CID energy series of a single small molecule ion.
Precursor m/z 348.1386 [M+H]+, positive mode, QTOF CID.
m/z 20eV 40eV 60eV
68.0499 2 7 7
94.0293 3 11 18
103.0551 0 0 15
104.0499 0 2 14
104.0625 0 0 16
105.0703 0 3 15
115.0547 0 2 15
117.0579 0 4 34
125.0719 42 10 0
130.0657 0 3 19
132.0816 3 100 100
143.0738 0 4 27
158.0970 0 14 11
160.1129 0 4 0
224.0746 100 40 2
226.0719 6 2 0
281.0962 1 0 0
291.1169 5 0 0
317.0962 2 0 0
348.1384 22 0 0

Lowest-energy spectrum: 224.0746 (C11H14NO2S+) on top. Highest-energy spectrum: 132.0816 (C9H10N+) on top.
Which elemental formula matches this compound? C17H21N3O3S
Structure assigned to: N-{1-[3-(1,1-dioxo-1lambda6,2-thiazolidin-2-yl)phenyl]ethyl}-N-methyl-1H-pyrrole-2-carboxamide
Propose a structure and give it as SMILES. c1ccc(C(=O)N(C)C(C)c2cccc(N3CCCS3(=O)=O)c2)[nH]1
